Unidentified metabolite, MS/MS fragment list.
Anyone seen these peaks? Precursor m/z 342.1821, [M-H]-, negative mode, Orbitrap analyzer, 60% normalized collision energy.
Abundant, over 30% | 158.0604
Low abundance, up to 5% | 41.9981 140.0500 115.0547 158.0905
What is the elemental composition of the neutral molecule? C19H25N3O3
Inferred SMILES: c1ccc2c(=O)[nH]c(CC(=O)NCCCC(=O)N(CC)CC)cc2c1
Give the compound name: N,N-diethyl-4-[2-(1-oxo-1,2-dihydroisoquinolin-3-yl)acetamido]butanamide
